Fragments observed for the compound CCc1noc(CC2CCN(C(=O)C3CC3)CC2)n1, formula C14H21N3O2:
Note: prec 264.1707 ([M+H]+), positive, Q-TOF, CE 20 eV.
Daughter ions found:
69.0335 ... 6; 126.0917 ... 3; 196.1450 ... 100; 264.1712 ... 33
